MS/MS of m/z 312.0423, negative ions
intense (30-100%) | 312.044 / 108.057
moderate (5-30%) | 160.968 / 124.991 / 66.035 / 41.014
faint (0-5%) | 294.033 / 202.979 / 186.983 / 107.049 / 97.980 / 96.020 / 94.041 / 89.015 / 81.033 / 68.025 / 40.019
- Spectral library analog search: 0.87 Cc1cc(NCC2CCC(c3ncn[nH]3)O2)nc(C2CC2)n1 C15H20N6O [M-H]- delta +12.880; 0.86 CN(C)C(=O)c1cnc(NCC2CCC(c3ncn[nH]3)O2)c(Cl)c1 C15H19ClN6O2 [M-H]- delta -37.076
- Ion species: [M-H]-
- Formula: C12H13Cl2N5O
- Exercise: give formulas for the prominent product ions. 160.968 C5H3Cl2N2-; 124.991 C5H2ClN2-; 108.057 C5H6N3-; 96.020 C3H2N3O-; 94.041 C4H4N3-; 66.035 C4H4N-
- Any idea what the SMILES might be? Clc1cnc(NCC2CCC(c3ncn[nH]3)O2)c(Cl)c1
- Compound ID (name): 3,5-dichloro-N-{[(2R,5S)-5-(1H-1,2,4-triazol-5-yl)oxolan-2-yl]methyl}pyridin-2-amine
- Which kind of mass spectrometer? Orbitrap ID-X, MSn scans merged into one pseudo-MS2
- Collision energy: stepped or merged NCE 20/30/40/60
